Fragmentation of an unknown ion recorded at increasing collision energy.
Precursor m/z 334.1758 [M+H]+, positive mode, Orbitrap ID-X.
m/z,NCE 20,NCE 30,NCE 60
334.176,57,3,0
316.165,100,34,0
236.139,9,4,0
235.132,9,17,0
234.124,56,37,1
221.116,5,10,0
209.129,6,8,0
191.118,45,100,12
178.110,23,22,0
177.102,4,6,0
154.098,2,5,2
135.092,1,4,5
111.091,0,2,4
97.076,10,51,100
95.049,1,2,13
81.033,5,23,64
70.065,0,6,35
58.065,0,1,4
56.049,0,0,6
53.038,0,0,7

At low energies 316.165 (C17H22N3O3+) dominates the spectrum; 97.076 (C5H9N2+) does so at high energies.
formula	C17H23N3O4
smiles	c1(CNC(=O)CN2CCN(CC(O)c3ccco3)CC2)ccco1
